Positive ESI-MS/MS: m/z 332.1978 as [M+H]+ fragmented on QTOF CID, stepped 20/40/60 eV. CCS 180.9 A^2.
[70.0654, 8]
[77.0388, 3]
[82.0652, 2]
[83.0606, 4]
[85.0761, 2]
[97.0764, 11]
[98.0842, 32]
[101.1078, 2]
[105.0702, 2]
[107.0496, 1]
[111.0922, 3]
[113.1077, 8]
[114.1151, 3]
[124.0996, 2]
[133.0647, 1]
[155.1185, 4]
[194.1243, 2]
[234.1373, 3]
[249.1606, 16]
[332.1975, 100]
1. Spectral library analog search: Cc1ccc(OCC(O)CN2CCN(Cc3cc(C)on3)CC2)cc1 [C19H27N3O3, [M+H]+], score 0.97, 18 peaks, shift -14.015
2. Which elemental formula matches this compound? C18H25N3O3
3. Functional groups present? alcohol; tertiary amine; benzene ring; piperazine
4. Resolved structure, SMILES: Cc1cc(CN2CCN(CC(O)COc3ccccc3)CC2)no1
